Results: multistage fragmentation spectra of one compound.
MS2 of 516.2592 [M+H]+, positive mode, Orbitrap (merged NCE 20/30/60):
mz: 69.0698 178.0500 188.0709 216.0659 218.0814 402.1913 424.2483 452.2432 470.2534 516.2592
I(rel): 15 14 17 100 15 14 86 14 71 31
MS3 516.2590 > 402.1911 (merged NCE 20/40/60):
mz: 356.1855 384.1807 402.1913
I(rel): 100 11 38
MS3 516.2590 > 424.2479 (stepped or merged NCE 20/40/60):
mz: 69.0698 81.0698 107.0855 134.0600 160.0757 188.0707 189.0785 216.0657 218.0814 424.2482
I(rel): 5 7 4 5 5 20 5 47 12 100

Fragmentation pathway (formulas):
C28H38NO8+ -(C6H10O2)-> C22H28NO6+
C28H38NO8+ -(C2H4O4)-> C26H34NO4+
1. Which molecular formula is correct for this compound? C28H37NO8
2. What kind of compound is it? Carboxylic acids and derivatives / Amino acids, peptides, and analogues
3. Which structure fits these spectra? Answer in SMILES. c1c(O)c2c(c3c1C(=O)N(C(CCC(=O)O)C(=O)O)C3)OC(C)(CCC=C(C)CCC=C(C)C)C(O)C2
